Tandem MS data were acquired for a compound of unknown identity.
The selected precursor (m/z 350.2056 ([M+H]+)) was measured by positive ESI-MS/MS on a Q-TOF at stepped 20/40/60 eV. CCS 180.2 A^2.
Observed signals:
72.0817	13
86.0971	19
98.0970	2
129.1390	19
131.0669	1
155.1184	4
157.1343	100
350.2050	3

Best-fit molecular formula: C16H26F3N3O2. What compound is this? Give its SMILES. CCCN1CCCN(C(=O)NC2CCCC(C(F)(F)F)C2)CC1=O.
